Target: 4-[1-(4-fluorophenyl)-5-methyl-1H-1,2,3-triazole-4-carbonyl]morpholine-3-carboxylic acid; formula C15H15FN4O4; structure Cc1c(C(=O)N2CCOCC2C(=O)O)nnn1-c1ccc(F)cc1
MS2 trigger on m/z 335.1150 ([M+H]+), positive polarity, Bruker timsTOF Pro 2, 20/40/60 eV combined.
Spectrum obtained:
95.0303 (226), 136.0567 (999), 148.0569 (428), 176.0518 (440), 194.0623 (324), 204.0578 (232), 289.1100 (649), 335.1155 (221)
